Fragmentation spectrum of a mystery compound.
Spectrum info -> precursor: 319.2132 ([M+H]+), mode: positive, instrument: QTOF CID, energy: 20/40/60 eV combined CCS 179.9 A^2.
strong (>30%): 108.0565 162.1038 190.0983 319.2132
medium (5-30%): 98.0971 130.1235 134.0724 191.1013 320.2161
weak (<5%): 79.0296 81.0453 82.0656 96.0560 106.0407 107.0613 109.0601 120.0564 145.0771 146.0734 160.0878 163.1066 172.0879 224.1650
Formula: C17H26N4O2
Smiles: C(OC)C1CCN(C(=O)C2CCN(c3cnccn3)CC2)CC1
